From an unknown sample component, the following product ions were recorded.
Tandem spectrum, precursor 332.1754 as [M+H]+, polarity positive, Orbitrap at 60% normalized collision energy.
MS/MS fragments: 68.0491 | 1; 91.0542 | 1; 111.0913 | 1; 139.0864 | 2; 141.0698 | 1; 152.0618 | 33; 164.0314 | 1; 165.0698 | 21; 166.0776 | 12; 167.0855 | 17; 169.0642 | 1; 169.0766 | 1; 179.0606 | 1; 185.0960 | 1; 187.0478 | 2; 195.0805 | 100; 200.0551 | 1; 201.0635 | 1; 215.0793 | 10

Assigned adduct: [M+H]+. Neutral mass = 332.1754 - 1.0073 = 331.1681 Da.
Filtering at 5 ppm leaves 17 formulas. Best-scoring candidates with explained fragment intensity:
C11H19F2N9O +0.2 ppm, 92%
C21H21N3O -1.0 ppm, 92%
C18H22FN3O2 -4.5 ppm, 92%
Tie-break: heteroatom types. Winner C21H21N3O (-1.0 ppm, RDBE 13); runner-up C11H19F2N9O needs more element kinds.
Breaking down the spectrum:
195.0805 C14H11O+, loss of C7H11N3
167.0855 C13H11+, loss of C8H11N3O
166.0776 C13H10+, loss of C8H12N3O
165.0698 C13H9+, loss of C8H13N3O
Give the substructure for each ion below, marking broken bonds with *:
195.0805 *C(=O)c1ccc(Cc2ccccc2)cc1
167.0855 *c1ccc(Cc2ccccc2)cc1
166.0776 *c1ccc(Cc2ccccc2)cc1
165.0698 *c1ccc(Cc2ccccc2)cc1
Structure: c1ccccc1Cc1ccc(C(=O)Nc2c3c(nn2C)CCC3)cc1 (C21H21N3O).
